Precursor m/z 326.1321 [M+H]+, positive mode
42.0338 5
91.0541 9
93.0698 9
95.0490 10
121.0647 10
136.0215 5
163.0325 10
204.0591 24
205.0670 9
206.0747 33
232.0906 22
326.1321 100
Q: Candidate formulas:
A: C18H19N3OS (-0.2 ppm), C10H15N9O4 (+0.4 ppm), C10H23N5O3S2 (+1.8 ppm), C13H14F3N7 (-4.5 ppm), C20H20ClNO (+4.6 ppm); 20 CHNOPSFCl formulas within 5 ppm
Q: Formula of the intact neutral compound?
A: C18H19N3OS
Q: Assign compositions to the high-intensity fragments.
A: 232.0906 C12H14N3S+; 206.0747 C10H12N3S+; 204.0591 C10H10N3S+; 121.0647 C8H9O+; 95.0490 C6H7O+
Q: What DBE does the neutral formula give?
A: 11
Q: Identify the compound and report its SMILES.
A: O(CCSc1nnc(C)n1-c1cccc(C)c1)c1ccccc1
Q: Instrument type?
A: Orbitrap ID-X
Q: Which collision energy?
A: stepped or merged NCE 20/45/60
